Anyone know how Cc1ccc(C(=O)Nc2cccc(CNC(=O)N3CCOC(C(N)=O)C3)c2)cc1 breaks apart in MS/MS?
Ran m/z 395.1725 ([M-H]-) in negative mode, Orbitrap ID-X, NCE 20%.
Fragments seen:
86.0242 82 C3H4NO2-
129.0664 188 C5H9N2O2-
265.0974 999 C16H13N2O2-
308.1400 178 C18H18N3O2-
395.1722 290 C21H23N4O4-
